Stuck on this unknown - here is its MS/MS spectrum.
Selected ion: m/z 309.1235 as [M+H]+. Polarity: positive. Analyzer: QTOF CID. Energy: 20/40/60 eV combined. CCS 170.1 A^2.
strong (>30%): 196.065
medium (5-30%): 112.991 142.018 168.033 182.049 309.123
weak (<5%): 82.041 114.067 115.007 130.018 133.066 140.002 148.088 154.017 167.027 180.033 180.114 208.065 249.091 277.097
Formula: C13H17ClN6O. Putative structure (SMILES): COCc1n[nH]c(C2CCCCN2c2ncc(Cl)cn2)n1.
